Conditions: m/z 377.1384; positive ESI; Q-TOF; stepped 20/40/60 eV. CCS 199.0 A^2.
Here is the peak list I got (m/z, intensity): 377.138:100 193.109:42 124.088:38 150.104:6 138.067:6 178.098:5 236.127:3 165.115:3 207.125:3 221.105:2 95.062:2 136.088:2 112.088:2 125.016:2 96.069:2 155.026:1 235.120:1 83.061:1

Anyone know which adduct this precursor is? [M+H]+. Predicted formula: C18H21ClN4O3. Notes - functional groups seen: amide; lactam; benzene ring; pyrazole; aryl chloride. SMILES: Cc1cc(N2CCC(NC(=O)COc3ccc(Cl)c(C)c3)C2=O)n(C)n1.
